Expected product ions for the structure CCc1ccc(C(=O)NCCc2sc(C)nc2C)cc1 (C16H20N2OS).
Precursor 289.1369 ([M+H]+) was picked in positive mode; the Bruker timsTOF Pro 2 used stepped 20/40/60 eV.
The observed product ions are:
strong (>30%): 133.065 140.053 289.138
medium (5-30%): 65.039 77.038 79.054 99.027 103.055 105.070 126.037 127.045
weak (<5%): 70.995 97.011 142.050
Ion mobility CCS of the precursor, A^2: 170.0
